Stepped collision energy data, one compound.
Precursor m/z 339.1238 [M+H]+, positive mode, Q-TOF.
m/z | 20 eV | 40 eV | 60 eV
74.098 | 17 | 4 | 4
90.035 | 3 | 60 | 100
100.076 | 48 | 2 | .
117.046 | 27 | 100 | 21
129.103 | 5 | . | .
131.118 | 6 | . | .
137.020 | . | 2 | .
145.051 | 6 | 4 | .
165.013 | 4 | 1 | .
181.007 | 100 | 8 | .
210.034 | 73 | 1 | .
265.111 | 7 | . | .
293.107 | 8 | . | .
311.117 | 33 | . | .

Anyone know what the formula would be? C13H18N6O3S. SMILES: CCN(CC)C(=O)CNS(=O)(=O)c1cccc(-n2cnnn2)c1.
